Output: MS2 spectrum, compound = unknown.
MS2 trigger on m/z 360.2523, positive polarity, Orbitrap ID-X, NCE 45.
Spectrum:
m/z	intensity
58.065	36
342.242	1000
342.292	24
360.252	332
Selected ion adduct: [M+H]+. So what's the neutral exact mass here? 359.2460. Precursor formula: C22H34NO3+. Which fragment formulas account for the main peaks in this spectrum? 342.242 C22H32NO2+, 58.065 C3H8N+. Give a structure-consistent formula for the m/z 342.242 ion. C22H32NO2+. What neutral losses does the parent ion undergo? H2O (water) to 342.242. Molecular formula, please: C22H33NO3. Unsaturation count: 7. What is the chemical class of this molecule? Lipids and lipid-like molecules / Prenol lipids. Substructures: alcohol, tertiary amine, piperidine. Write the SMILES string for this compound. C=C1C2CC3(C1O)C1CC4C5(C)CCC(O)C4(C1N(CC)C5)C3CC2O. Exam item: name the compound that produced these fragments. 12-epi-Napelline. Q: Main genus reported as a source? Aconitum.
